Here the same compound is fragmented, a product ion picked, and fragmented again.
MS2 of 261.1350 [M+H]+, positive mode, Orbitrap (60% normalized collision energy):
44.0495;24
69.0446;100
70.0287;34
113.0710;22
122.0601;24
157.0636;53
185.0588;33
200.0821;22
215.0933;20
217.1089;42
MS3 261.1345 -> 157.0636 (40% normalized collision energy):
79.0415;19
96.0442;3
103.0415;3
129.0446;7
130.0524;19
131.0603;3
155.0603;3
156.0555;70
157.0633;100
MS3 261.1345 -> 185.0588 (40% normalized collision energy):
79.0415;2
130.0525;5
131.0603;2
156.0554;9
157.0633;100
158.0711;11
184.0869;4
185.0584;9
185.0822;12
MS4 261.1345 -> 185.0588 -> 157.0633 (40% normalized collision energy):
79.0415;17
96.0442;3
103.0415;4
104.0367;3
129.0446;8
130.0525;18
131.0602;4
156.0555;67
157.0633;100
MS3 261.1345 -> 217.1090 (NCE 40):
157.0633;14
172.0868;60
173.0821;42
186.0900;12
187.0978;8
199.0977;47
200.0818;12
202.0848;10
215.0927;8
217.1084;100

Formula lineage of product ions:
C13H17N4O2+ -(C4H10NO2)-> C9H7N3+
C13H17N4O2+ -(C2H4O)-> C11H13N4O+
- Which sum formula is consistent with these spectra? C13H16N4O2
- Class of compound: Aniline and substituted anilines
- Give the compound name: Cardiogenol C
- Deduced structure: COc1ccc(Nc2nccc(NCCO)n2)cc1
